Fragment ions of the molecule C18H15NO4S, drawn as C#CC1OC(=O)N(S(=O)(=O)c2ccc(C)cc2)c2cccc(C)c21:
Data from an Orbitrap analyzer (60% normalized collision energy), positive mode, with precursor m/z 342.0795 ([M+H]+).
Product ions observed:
Dominant, > 30 %:
91.054 [C7H7+] 204.082 218.097
Intermediate, 5–30 %:
109.065 115.054 [C9H7+] 142.066 [C10H8N+] 143.073 [C10H9N+] 192.094 217.090 219.105 232.113 233.121 234.129
Minor, ≤ 5 %:
65.039 191.086
